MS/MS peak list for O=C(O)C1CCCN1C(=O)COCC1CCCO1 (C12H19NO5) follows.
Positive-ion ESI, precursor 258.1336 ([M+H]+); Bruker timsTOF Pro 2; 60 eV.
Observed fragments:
65.039 25 C5H5+
67.055 61 C5H7+
68.049 81 C4H6N+
70.066 999 C4H8N+
83.050 20 C5H7O+
83.074 25 C5H9N+
84.083 57 C5H10N+
85.065 353 C5H9O+
98.007 40
98.060 176 C5H8NO+
100.076 454 C5H10NO+
112.077 53 C6H10NO+
128.071 51 C6H10NO2+
